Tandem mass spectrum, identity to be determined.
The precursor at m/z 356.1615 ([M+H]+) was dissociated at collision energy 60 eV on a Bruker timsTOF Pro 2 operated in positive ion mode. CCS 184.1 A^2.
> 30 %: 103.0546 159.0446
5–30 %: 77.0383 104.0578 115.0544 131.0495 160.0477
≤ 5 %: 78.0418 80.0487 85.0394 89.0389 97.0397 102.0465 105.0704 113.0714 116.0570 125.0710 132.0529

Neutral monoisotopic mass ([M+H]+): 356.1615 - 1.0073 = 355.1542 Da
Of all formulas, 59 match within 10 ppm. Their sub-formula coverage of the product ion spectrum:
C16H22FN3O5 -0.4 ppm, 100%
C19H21N3O4 +2.9 ppm, 100%
C13H22N7O3P +5.8 ppm, 100%
C16H25N3O4S -6.6 ppm, 100%
Tie-break: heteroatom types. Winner C19H21N3O4 (+2.9 ppm, RDBE 11); runner-up C16H22FN3O5 needs more element kinds.
Annotated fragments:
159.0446 C10H7O2+, loss of C9H15N3O2
131.0495 C9H7O+, loss of C10H15N3O3
115.0544 C9H7+, loss of C10H15N3O4
103.0546 C8H7+, loss of C11H15N3O4
102.0465 C8H6+, loss of C11H16N3O4
77.0383 C6H5+, loss of C13H17N3O4; phenyl
The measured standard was N-[(3S,4S)-4-[(1-ethyl-1H-pyrazol-4-yl)oxy]oxolan-3-yl]-3-methyl-1-benzofuran-2-carboxamide (C19H21N3O4), SMILES CCn1cc(OC2COCC2NC(=O)c2oc3ccccc3c2C)cn1.
Closely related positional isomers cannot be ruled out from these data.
